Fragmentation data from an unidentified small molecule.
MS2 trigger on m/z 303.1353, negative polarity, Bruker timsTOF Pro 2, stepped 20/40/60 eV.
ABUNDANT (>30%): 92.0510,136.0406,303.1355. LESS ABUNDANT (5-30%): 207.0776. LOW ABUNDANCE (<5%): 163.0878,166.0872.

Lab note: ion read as [M-H]-, so M = 303.1353 + 1.0073 = 304.1426 Da.
Elemental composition C16H20N2O4 (+0.9 ppm, RDBE 8), picked from 29 formulas within 10 ppm.
With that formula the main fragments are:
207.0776 C10H11N2O3-, loss of C6H8O
166.0872 C9H12NO2-, loss of C7H7NO2
136.0406 C7H6NO2-, loss of C9H13NO2
92.0510 C6H6N-, loss of C10H13NO4
Substructure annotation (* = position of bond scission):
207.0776 *NC(C)C(=O)Nc1ccc(C(=O)O)cc1
166.0872 *C(=O)C(C)NC(=O)C1CCCC1
136.0406 *Nc1ccc(C(=O)O)cc1
92.0510 *Nc1ccc(*)cc1
The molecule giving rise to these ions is CC(NC(=O)C1CCCC1)C(=O)Nc1ccc(C(=O)O)cc1 (C16H20N2O4).
